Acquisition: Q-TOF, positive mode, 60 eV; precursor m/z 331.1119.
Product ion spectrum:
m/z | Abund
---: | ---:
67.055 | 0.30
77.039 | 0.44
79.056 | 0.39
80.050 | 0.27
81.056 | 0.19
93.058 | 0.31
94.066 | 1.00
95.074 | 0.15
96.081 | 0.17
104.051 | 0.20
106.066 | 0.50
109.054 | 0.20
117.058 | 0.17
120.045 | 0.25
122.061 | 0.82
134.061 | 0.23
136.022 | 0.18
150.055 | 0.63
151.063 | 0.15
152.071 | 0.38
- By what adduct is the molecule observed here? [M+H]+
- Neutral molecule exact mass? 330.1038
- Assign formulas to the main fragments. 150.055 C8H8NO2+, 122.061 C7H8NO+, 106.066 C7H8N+, 94.066 C6H8N+, 77.039 C6H5+
- Neutral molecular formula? C17H18N2O3S
- rdbe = 10
- What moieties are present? amide, thioether, benzene ring
- Report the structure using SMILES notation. O=C(c1coc(C2CCOCC2)n1)N1CCSc2ccccc21
